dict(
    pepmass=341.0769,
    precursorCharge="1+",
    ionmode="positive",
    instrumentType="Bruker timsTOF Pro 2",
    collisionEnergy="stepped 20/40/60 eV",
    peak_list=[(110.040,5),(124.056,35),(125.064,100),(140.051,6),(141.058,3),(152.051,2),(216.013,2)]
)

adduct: [M+H]+
formula: C15H14F2N2O3S
fragments: 140.051 C7H7FNO+; 124.056 C7H7FN+; 110.040 C6H5FN+
smiles: Cc1ccc(F)c(NS(=O)(=O)c2ccc(F)c(NC(C)=O)c2)c1
